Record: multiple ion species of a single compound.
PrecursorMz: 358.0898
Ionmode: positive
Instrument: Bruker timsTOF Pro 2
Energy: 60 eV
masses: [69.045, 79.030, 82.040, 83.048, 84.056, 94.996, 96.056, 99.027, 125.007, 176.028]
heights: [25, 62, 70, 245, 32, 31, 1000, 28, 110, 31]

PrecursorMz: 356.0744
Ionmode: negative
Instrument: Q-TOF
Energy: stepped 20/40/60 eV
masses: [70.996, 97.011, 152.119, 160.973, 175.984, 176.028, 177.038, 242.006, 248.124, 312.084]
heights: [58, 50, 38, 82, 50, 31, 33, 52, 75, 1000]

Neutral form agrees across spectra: 357.0825 from 358.0898 as [M+H]+; 357.0817 from 356.0744 as [M-H]-.
Q: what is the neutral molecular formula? C14H19N3O4S2
Major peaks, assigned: from the [M+H]+ precursor, 125.007 C6H5OS+; 96.056 C4H6N3+; 84.056 C3H6N3+; 82.040 C3H4N3+; 79.030 C4H3N2+
Write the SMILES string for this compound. Cc1cc(S(=O)(=O)Nc2ccn(CCC(C)C)n2)sc1C(=O)O
